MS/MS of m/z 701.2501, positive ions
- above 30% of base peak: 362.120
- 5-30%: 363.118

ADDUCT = [2M+Na]+
FORMULA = C15H16F3N5O
PRECURSOR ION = C30H32F6N10NaO2+
INSTRUMENT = Bruker timsTOF Pro 2
COLLISION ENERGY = 40 eV
CCS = 293.4
